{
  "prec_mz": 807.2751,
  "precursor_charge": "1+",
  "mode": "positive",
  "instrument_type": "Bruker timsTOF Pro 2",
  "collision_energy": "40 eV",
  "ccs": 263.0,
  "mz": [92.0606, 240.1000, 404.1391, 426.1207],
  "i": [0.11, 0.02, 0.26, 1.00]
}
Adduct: [2M+H]+
Formula: C23H18FN3O3
Rdbe: 16
Smiles: O=C(NCc1ccccc1)c1cccc(OCc2nc(-c3ccc(F)cc3)no2)c1
Name: N-benzyl-3-{[3-(4-fluorophenyl)-1,2,4-oxadiazol-5-yl]methoxy}benzamide
